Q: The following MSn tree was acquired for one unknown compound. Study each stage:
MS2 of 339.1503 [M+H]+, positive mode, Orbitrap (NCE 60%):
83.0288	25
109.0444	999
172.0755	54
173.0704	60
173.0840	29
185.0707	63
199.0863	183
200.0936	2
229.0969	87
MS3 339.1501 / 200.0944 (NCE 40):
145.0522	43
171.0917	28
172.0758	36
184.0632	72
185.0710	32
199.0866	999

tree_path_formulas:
C20H20FN2O2+, minus C8H8FO gives C12H12N2O+
Formula: C20H19FN2O2. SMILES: O(Cc1ccc(F)cc1)c1cccc2ccc(N3CCOCC3)nc12.
